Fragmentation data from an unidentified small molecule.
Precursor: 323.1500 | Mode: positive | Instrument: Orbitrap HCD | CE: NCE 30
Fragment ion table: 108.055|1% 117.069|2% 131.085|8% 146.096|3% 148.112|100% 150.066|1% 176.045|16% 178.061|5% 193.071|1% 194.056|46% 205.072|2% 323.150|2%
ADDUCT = [M+H]+
FORMULA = C18H18N4O2
RDBE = 12
SMILES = Cc1cc2[nH]c(=O)c(C(=O)N3CCC(c4ccccc4)C3)cn2n1
